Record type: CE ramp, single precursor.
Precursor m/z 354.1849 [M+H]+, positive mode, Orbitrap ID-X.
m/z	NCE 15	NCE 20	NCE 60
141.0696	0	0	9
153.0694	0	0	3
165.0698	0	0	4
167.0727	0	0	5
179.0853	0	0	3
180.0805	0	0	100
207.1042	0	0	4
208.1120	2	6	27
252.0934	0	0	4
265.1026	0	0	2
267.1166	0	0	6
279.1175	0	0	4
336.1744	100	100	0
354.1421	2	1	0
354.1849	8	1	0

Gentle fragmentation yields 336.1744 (C25H22N+) as the main ion, while stronger fragmentation makes 180.0805 (C13H10N+) the main ion.
1. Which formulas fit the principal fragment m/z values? 336.1744 C25H22N+; 208.1120 C15H14N+; 180.0805 C13H10N+
2. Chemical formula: C25H23NO
3. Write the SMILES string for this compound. OC(c1ccc2ccccc2c1)(c1ccc2ccccc2c1)C1CCCN1
4. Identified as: (R)-DI-2-NAPHTHYLPROLINOL
